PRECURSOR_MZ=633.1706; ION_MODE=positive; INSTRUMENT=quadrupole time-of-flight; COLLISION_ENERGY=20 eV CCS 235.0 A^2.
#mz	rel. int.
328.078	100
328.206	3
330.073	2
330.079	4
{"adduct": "[2M+Na]+", "neutral_mass": "305.0897", "formula": "C13H17F2NO3S", "precursor_ion": "C26H34F4N2NaO6S2+"}
